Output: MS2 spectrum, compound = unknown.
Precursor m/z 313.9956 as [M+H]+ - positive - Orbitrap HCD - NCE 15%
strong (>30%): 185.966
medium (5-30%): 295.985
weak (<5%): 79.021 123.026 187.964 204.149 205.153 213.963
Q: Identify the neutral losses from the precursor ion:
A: H2O (water) to 295.985
Q: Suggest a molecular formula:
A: C11H12BrN3OS
Q: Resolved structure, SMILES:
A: OC(CCNc1ncc(Br)cn1)c1ccsc1
